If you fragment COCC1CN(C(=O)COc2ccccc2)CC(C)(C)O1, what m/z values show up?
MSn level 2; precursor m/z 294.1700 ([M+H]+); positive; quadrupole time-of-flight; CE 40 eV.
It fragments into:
medium (5–30 %): 98.097 [C6H12N+]; 156.103 [C8H14NO2+]
strong (> 30 %): 77.039 [C6H5+]; 79.055 [C6H7+]; 84.081 [C5H10N+]; 107.050 [C7H7O+]; 114.092 [C6H12NO+]; 154.087 [C8H12NO2+]
CCS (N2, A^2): 172.9
